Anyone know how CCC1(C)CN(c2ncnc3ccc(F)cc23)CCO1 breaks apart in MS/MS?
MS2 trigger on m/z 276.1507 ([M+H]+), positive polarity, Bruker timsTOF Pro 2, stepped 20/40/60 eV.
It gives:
m/z 95.030:5, 109.046:3, 122.041:6, 136.053:3, 146.041:11, 147.037:4, 149.051:8, 163.067:46, 164.066:5, 176.062:4, 190.078:17, 276.152:100.
Collision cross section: 162.3
